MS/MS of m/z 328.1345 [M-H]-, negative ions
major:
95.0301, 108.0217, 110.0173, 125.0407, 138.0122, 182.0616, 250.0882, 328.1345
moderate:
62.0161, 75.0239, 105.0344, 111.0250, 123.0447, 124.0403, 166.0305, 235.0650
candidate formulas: C22H19NO2 (+0.6 ppm), C19H20FNO3 (-2.9 ppm), C13H28ClNO4S (-3.0 ppm); 23 CHNOPSFCl formulas within 5 ppm
formula: C19H20FNO3
precursor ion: C19H19FNO3-
fragments: 250.0882 C13H13FNO3-; 138.0122 C7H3FO2-; 125.0407 C7H6FO-; 110.0173 C6H3FO-; 108.0217 C6H4O2-
neutral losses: C6H6 (benzene) to 250.0882
rdbe: 10
smiles: COc1ccc(C(=O)NCC(O)(c2ccccc2)C2CC2)cc1F
instrument: Orbitrap ID-X, MSn scans merged into one pseudo-MS2
collision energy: merged NCE 20/30/40/60
